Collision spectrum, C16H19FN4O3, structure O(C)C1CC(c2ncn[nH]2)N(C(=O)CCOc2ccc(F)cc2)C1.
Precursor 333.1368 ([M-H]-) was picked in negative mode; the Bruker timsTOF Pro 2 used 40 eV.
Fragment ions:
mz 70.0286 intensity 4 <C3H4NO->
mz 94.0389 intensity 4
mz 111.0251 intensity 100 <C6H4FO->
mz 118.0419 intensity 4
mz 123.0453 intensity 11 <C7H7O2->
mz 150.0670 intensity 8 <C7H8N3O->
mz 189.0772 intensity 17 <C9H9N4O->
mz 221.1057 intensity 6
